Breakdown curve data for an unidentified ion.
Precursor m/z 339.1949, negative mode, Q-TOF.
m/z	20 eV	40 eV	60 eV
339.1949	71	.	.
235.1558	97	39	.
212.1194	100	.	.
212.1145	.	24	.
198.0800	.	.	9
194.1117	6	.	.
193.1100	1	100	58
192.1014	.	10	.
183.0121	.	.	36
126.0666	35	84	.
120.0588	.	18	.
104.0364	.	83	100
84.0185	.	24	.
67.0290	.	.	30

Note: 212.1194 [C13H14N3-] is the top peak at low CE, replaced by 104.0364 [C6H4N2-] once the energy is high.
Q: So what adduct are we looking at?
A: [M-H]-
Q: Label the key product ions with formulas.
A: 235.1558 C12H19N4O-, 212.1194 C13H14N3-, 193.1100 C9H13N4O-, 126.0666 C5H8N3O-, 104.0364 C6H4N2-, 84.0185 C2H2N3O-
Q: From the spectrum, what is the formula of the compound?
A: C18H24N6O
Q: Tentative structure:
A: CC(C)n1c(C2C(C3CC3)CCN2Cc2cc(C#N)c[nH]2)n[nH]c1=O
